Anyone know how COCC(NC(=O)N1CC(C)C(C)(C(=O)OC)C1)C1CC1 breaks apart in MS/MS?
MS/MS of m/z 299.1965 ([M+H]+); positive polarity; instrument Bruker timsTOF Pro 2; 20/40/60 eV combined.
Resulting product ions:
strong (>30%): 156.102 [C8H14NO2+] 299.197 [C15H27N2O4+] 201.124 [C9H17N2O3+] 158.118 [C8H16NO2+] 184.097 [C9H14NO3+]
medium (5-30%): 98.097 [C6H12N+] 267.171 [C14H23N2O3+] 82.066 [C5H8N+]
